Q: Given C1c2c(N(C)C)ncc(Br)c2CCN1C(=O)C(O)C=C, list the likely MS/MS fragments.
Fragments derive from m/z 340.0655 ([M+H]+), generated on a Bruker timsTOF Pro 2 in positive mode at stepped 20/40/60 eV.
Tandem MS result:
s [> 30 %]: 254.0294 [C10H13BrN3+]	340.0661 [C14H19BrN3O2+]. m [5–30 %]: 145.0763 [C9H9N2+]	146.0843 [C9H10N2+]	159.0934 [C10H11N2+]	176.1189 [C10H14N3+]	225.0028 [C9H10BrN2+]	227.0182 [C9H12BrN2+]	239.0187 [C10H12BrN2+]	242.1294 [C14H16N3O+]	243.1372 [C14H17N3O+]	256.0453 [C10H15BrN3+]	294.0605 [C13H17BrN3+]	322.0556 [C14H17BrN3O+].
